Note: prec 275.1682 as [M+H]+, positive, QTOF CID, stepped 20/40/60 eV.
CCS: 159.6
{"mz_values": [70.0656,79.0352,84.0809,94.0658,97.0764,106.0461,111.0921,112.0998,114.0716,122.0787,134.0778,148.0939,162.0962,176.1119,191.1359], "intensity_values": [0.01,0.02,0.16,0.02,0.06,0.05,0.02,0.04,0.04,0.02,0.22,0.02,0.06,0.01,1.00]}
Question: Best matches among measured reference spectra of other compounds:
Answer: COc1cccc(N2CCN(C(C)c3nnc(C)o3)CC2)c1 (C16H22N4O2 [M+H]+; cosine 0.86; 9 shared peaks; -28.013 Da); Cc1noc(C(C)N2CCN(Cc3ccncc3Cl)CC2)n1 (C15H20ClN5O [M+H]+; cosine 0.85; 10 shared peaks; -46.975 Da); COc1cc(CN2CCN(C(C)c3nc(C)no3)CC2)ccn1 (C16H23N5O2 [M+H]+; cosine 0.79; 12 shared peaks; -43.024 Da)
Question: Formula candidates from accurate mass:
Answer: C14H24ClFN2 (-1.0 ppm), C12H20F2N4O (+1.5 ppm), C9H21F3N4O2 (-2.7 ppm); 6 CHNOPSFCl formulas within 10 ppm
Question: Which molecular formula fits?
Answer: C12H20F2N4O
Question: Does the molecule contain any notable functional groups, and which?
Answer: tertiary amine; piperazine
Question: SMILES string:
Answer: Cc1noc(C(C)N2CCN(CC(C)(F)F)CC2)n1
Question: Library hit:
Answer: 1-(2,2-difluoropropyl)-4-[1-(3-methyl-1,2,4-oxadiazol-5-yl)ethyl]piperazine
